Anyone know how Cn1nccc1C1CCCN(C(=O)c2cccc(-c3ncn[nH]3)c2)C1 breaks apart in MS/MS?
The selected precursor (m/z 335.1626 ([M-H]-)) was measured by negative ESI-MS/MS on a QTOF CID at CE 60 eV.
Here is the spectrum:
# >30%
143.049 [C10H7O-] / 213.078 [C11H9N4O-]
# 5-30%
115.030 / 142.041 [C8H4N3-] / 156.057 [C9H6N3-] / 157.064 [C11H9O-] / 169.051 [C9H5N4-] / 197.047 [C10H5N4O-] / 199.063 [C10H7N4O-]
# <5%
114.035 [C8H4N-] / 115.043 [C8H5N-] / 170.073 / 172.052 [C9H6N3O-] / 211.061 [C11H7N4O-] / 225.079 [C12H9N4O-]
Ion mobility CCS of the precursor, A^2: 180.5
